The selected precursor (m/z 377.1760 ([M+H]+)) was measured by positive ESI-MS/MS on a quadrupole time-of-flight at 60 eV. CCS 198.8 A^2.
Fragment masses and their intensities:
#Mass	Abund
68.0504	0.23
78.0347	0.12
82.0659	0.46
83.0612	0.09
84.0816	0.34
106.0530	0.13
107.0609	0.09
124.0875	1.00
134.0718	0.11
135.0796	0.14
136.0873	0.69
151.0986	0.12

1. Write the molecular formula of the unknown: C17H24N6O2S
2. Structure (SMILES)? Cn1c(CNc2ccc(S(=O)(=O)N3CCCCC3)cn2)nnc1C1CC1
3. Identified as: N-[(5-cyclopropyl-4-methyl-4H-1,2,4-triazol-3-yl)methyl]-5-(piperidine-1-sulfonyl)pyridin-2-amine
